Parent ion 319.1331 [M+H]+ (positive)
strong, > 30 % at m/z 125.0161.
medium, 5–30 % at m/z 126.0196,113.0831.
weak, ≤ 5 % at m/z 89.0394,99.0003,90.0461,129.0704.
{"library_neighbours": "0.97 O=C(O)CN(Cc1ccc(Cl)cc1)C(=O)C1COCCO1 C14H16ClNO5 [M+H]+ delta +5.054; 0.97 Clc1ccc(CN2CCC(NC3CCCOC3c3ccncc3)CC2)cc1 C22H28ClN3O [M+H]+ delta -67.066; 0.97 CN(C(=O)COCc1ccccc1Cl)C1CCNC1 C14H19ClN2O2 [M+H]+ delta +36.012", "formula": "C16H19ClN4O", "precursor_ion": "C16H20ClN4O+", "diagnostic_ions": "125.0161 = chlorobenzyl", "smiles": "Cc1nc(NC(=O)C2(c3ccc(Cl)cc3)CCCC2)nn1C", "instrument": "Bruker timsTOF Pro 2", "collision_energy": "60 eV", "ccs": "180.3"}
